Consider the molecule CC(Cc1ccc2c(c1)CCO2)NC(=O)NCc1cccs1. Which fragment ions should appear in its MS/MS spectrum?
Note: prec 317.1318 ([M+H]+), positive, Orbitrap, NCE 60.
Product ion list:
m/e, abundance
91.054, 2
97.010, 32
105.070, 7
107.049, 3
120.057, 4
133.065, 100
146.073, 3
161.096, 28
